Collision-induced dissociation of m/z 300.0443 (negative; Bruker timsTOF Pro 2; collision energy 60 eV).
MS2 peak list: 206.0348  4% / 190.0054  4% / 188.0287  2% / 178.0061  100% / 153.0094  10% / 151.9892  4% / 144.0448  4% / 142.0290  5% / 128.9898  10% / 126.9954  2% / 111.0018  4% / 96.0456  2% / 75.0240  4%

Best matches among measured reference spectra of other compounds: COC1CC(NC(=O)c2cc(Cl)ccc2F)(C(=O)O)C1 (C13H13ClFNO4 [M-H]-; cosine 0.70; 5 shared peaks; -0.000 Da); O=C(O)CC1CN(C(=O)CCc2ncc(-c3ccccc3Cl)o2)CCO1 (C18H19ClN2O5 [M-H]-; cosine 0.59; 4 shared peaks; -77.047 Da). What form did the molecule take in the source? [M-H]-. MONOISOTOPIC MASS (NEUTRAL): 301.0517. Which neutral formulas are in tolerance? C17H7F4N (+0.4 ppm), C13H13ClFNO4 (-0.5 ppm), C12H5F2N7O (-2.6 ppm), C7H13F5NO4P (+4.5 ppm), C8H9FN7O3P (+9.0 ppm); 52 CHNOPSFCl formulas within 10 ppm. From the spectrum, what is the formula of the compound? C13H13ClFNO4. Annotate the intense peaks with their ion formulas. 190.0054 C10H5ClNO-; 178.0061 C9H5ClNO-; 151.9892 C7H3ClNO-; 128.9898 C6H3ClF-; 75.0240 C6H3-. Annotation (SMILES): O=C(NC1(C(=O)O)CCOCC1)c1cc(Cl)ccc1F.
